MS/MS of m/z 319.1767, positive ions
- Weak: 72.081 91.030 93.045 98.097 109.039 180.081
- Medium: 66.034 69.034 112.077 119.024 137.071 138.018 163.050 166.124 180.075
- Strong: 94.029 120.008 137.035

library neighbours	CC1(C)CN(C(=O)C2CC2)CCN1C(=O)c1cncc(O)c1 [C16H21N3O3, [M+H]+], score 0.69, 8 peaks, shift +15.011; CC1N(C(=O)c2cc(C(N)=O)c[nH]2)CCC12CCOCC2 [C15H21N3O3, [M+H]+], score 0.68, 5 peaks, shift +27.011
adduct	[M+H]+
formula	C16H22N4O3
rdbe	8
smiles	CC1(C)CN(C(=O)C2CC2)CCN1C(=O)c1cc(C(N)=O)c[nH]1
instrument	Bruker timsTOF Pro 2
collision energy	60 eV
ccs	175.3
